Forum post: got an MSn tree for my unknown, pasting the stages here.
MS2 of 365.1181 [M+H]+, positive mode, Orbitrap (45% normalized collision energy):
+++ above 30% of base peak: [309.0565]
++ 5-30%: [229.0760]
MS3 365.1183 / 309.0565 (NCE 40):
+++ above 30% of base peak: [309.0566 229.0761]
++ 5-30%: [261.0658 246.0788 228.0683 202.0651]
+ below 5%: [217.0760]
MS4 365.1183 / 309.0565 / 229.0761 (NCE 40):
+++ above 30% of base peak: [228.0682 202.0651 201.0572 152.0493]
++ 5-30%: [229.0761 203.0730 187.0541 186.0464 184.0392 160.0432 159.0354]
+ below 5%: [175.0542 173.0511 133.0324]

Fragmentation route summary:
C15H18FN6O2S+, minus C4H8 gives C11H10FN6O2S+, minus H2NO2S gives C11H8FN5+
Formula: C15H17FN6O2S
Smiles: CC(C)(C)NS(=O)(=O)c1cncc(-c2cc(F)c3nc(N)nn3c2)c1
